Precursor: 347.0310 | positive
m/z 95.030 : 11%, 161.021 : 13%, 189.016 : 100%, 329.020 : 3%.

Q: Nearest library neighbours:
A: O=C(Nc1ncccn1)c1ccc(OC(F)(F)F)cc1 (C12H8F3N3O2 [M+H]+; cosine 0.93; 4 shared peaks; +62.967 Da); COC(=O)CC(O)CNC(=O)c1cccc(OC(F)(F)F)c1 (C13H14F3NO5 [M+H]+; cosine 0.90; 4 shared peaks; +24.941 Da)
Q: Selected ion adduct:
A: [M+H]+
Q: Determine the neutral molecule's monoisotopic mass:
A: 346.0235
Q: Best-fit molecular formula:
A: C13H9F3N2O4S
Q: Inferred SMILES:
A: COC(=O)c1cnc(NC(=O)c2ccc(OC(F)(F)F)cc2)s1
Q: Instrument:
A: Bruker timsTOF Pro 2
Q: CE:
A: 40 eV
Q: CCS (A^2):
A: 174.9
